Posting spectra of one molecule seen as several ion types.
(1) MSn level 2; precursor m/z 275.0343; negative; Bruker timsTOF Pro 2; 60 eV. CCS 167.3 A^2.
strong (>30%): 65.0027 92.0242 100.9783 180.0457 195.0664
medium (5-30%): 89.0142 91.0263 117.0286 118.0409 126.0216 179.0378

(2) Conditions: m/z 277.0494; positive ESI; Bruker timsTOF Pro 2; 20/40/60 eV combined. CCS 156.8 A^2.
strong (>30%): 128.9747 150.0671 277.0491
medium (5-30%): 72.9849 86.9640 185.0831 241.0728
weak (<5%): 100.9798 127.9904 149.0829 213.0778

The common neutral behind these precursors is 276.0416 from 275.0343 as [M-H]-; 276.0421 from 277.0494 as [M+H]+.
1. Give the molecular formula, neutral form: C12H9ClN4O2
2. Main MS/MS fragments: from the [M-H]- precursor, 195.0664 C11H7N4-, 118.0409 C6H4N3-, 100.9783 C4H2ClO-, 65.0027 C4HO-
3. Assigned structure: Cn1[nH]cc2c(=NC(=O)c3ccoc3Cl)ccnc1-2
